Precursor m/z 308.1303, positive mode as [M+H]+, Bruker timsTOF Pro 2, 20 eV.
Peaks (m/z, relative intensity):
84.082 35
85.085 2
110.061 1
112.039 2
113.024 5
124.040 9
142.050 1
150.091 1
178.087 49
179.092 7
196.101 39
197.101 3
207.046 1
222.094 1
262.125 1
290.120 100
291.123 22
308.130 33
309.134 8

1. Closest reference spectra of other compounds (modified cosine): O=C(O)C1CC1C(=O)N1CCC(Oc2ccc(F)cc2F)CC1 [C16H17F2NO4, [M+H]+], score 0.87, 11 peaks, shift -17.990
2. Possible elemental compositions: C9H15F6N5 (-0.5 ppm), C9H18FN7O2S (+1.1 ppm), C16H18FNO4 (+3.4 ppm), C14H20F3NOS (+4.1 ppm), C7H17F4N7S (+9.1 ppm); 33 CHNOPSFCl formulas within 10 ppm
3. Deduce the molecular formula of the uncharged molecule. C16H18FNO4
4. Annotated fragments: 290.120 C16H17FNO3+, 84.082 C5H10N+
5. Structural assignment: O(c1ccc(F)cc1)C1CCN(C(=O)C2CC2C(=O)O)CC1
